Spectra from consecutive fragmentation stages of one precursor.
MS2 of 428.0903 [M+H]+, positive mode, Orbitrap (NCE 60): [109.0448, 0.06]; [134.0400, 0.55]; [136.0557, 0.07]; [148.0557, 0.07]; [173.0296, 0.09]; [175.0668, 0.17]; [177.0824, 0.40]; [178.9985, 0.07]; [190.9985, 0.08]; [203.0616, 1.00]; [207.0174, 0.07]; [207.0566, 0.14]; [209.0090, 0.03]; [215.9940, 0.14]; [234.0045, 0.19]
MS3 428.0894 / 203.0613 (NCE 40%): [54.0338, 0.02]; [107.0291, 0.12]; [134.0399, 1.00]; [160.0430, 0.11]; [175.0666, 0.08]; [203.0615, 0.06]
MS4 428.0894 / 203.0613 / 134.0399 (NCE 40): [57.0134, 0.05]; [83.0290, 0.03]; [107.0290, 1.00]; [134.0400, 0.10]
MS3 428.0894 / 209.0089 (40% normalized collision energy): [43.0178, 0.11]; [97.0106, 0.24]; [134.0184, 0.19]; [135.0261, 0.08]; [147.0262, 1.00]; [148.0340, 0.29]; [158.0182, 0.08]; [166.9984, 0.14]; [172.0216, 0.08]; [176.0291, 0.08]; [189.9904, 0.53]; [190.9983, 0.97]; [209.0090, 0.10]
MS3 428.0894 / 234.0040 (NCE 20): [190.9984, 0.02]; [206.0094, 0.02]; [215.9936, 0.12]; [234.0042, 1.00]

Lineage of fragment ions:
C21H19FN3O2S2+, minus C10H11NOS2 gives C11H8FN2O+
C21H19FN3O2S2+, minus C11H10FN3O gives C10H9OS2+
C21H19FN3O2S2+, minus C10H11FN2O gives C11H8NOS2+
- Formula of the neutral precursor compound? C21H18FN3O2S2
- What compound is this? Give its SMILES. Cn1nc(-c2ccc(F)cc2)cc1C(=O)NCC(O)c1ccc(-c2cccs2)s1
- Compound: N-(2-{[2,2'-bithiophene]-5-yl}-2-hydroxyethyl)-3-(4-fluorophenyl)-1-methyl-1H-pyrazole-5-carboxamide
